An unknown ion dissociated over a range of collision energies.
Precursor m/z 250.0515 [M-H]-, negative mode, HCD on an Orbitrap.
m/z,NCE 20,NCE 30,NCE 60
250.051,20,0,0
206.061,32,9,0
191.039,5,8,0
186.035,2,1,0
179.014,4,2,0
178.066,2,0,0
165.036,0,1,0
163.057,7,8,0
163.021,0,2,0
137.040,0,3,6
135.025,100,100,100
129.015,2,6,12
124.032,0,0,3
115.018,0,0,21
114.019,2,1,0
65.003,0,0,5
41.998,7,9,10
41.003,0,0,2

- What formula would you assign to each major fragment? 206.061 C11H9FNO2-, 115.018 C8H3O-, 41.998 CNO-
- Identify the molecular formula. C12H10FNO4
- 2D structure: O=C(O)C(C)NC(=O)c1cc2cc(F)ccc2o1
